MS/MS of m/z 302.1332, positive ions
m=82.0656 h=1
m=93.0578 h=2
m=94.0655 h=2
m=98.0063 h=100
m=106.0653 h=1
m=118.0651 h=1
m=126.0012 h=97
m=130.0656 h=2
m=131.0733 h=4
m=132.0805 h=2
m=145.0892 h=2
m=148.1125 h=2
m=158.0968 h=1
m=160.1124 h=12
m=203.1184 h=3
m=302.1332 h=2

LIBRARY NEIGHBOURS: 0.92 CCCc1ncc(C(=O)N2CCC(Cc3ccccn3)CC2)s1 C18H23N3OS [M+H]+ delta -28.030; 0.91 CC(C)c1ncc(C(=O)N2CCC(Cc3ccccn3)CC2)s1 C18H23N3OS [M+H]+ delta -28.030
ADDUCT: [M+H]+
CANDIDATE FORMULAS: C13H17F6N (-2.0 ppm), C21H16FN (-2.5 ppm), C16H19N3OS (+3.5 ppm); 31 CHNOPSFCl formulas within 10 ppm
FORMULA: C16H19N3OS
PRECURSOR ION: C16H20N3OS+
RDBE: 9
SMILES: Cc1ncc(C(=O)N2CCC(Cc3ccccn3)CC2)s1
INSTRUMENT: Bruker timsTOF Pro 2
COLLISION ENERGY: 40 eV
